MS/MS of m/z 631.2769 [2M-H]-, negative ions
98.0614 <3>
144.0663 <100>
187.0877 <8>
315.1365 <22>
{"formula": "C17H20N2O4", "fragments": "315.1365 C17H19N2O4-; 187.0877 C11H11N2O-; 144.0663 C6H10NO3-", "smiles": "Cc1cc2ccccc2n1CC(=O)N1CCC(O)(C(=O)O)CC1", "instrument": "Bruker timsTOF Pro 2", "collision_energy": "60 eV", "ccs": "247.9"}
